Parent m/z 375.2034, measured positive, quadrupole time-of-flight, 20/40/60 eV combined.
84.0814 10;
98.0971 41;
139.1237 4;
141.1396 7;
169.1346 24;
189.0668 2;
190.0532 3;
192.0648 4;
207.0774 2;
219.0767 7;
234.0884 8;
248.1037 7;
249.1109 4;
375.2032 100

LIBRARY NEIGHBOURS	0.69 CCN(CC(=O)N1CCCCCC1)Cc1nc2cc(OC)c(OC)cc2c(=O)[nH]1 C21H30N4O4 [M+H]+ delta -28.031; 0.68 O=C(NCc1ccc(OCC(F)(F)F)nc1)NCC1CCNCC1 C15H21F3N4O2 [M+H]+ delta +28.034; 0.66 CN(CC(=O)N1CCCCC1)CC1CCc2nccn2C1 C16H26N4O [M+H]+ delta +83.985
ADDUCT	[M+H]+
FORMULA	C19H26N4O4
FRAGMENTS	248.1037 C12H14N3O3+; 234.0884 C11H12N3O3+; 219.0767 C11H11N2O3+; 169.1346 C9H17N2O+; 141.1396 C8H17N2+; 139.1237 C8H15N2+; 98.0971 C6H12N+; 84.0814 C5H10N+
NAME	6,7-dimethoxy-2-{[methyl(1-methyl-2-oxoazepan-3-yl)amino]methyl}-3,4-dihydroquinazolin-4-one
SMILES	C1CCC(N(C)Cc2nc3cc(OC)c(OC)cc3c(=O)[nH]2)C(=O)N(C)C1
